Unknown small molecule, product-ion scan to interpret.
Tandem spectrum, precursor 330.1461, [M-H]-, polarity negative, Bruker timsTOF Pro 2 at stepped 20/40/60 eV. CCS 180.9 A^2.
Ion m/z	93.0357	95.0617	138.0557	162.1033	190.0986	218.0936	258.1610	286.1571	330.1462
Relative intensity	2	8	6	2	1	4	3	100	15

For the [M-H]- case the neutral comes to 330.1461 + 1.0073 = 331.1534 Da.
Within 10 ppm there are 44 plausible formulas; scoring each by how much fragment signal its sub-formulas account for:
C17H21N3O4 +0.5 ppm, 100%
C10H21N9O2S -1.6 ppm, 97%
C14H22FN3O5 -2.9 ppm, 97%
C11H22N7O3P +3.6 ppm, 100%
C10H18FN9O3 +5.2 ppm, 100%
Tie-break: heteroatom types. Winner C17H21N3O4 (+0.5 ppm, RDBE 9); runner-up C11H22N7O3P needs more element kinds.
MS2 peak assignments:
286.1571 C16H20N3O2-, loss of carbon dioxide (CO2)
258.1610 C15H20N3O-, loss of C2O3
218.0936 C11H12N3O2-, loss of C6H8O2
138.0557 C7H8NO2-, loss of C10H12N2O2
95.0617 C5H7N2-, loss of C12H13NO4
Cleavage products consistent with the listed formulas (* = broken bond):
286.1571 *c1cc(C(=O)N2CCCC2c2cnn(C)c2C)oc1CC
95.0617 *c1cnn(C)c1C
Answer: C17H21N3O4, CCc1oc(C(=O)N2CCCC2c2cnn(C)c2C)cc1C(=O)O
